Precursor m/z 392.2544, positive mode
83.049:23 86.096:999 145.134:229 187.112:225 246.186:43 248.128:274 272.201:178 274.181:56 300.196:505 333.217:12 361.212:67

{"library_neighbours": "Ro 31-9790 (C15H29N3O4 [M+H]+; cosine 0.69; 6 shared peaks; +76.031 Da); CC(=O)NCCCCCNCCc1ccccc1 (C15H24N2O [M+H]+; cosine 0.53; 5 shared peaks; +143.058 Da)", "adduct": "[M+H]+", "neutral_mass": "391.2471", "candidate_formulas": "C21H33N3O4 (0.0 ppm), C15H34N7O3P (+2.7 ppm), C21H36ClF2NO (+4.5 ppm), C20H36F2NO2P (+5.0 ppm); 19 CHNOPSFCl formulas within 5 ppm", "formula": "C21H33N3O4", "class": "Organic acids and derivatives > Peptidomimetics > Hybrid peptides", "smiles": "N(O)(C=O)C(C)C(CCCc1ccccc1)C(=O)NC(C(=O)NC)C(C)(C)C", "instrument": "Orbitrap ID-X", "collision_energy": "NCE 20"}
